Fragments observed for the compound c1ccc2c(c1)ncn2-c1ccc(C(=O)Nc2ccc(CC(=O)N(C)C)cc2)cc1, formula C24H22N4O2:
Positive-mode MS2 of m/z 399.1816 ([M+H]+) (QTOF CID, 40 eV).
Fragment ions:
193.0769:5 = C13H9N2+
194.0849:13 = C13H10N2+
221.0718:100 = C14H9N2O+
326.1292:4 = C21H16N3O+
327.1357:3
354.1250:30 = C22H16N3O2+
399.1827:15 = C24H23N4O2+
CCS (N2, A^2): 195.7
